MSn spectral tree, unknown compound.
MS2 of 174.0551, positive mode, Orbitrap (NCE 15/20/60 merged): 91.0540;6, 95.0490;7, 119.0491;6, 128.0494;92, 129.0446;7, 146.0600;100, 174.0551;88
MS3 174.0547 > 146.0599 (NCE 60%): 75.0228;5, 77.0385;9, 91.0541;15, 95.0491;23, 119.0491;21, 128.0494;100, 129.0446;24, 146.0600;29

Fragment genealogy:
C10H8NO2+ -(CO)-> C9H8NO+
ADDUCT: [M+H]+
FORMULA: C10H7NO2
SMILES: O=C(O)c1ccc2ccccc2n1
NAME: Quinoline-2-carboxylic acid
